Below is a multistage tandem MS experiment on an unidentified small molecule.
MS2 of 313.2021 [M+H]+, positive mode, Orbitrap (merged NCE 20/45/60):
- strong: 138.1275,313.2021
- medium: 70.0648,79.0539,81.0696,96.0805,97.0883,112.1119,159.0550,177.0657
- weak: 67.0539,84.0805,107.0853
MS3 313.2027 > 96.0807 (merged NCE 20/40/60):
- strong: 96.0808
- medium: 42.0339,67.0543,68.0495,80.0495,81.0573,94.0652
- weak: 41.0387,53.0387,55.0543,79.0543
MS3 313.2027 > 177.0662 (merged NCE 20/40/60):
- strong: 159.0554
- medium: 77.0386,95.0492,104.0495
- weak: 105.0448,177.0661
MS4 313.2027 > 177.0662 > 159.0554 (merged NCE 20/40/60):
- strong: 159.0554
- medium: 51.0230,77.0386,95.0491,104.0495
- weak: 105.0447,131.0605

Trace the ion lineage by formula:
C18H25N4O+ -(C12H15N3O)-> C6H10N+
- State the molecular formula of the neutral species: C18H24N4O
- Likely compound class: Benzopyrazoles / Indazoles
- What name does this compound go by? exo-Granisetron
- SMILES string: C1CCC2CC(NC(=O)c3nn(C)c4ccccc34)CC1N2C
